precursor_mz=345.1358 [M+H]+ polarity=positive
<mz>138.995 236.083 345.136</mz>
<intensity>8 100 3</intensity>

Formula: C19H21ClN2O2
Precursor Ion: C19H22ClN2O2+
Smiles: Cc1cc(OCC2CCCN(C(=O)c3ccc(Cl)cc3)C2)ccn1
Instrument: Orbitrap ID-X
Collision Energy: 20% (normalized)
